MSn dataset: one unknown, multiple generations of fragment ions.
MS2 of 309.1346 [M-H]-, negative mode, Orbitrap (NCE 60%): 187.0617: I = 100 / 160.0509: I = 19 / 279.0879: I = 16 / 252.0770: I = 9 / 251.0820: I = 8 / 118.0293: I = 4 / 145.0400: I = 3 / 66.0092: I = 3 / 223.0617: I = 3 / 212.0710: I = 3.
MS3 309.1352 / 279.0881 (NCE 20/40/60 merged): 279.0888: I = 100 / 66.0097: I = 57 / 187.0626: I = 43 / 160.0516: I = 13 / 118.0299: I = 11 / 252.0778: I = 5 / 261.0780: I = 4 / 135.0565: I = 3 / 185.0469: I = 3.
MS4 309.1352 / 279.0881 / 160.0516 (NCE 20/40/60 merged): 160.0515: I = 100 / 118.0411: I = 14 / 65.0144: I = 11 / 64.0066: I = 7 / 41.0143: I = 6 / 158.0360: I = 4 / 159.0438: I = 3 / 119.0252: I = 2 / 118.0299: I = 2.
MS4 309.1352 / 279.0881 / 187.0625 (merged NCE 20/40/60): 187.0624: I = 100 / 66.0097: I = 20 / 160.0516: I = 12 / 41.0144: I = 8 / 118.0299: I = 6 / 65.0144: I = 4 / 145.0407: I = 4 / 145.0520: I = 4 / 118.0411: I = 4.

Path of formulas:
C17H17N4O2-, minus C2H6 gives C15H11N4O2-, minus C7H5NO gives C8H6N3O-
C17H17N4O2-, minus C2H6 gives C15H11N4O2-, minus C6H4O gives C9H7N4O-
{"formula": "C17H18N4O2", "smiles": "c1(C2C3=C(CCCC3=O)Nc3ncnn32)ccc(OCC)cc1"}
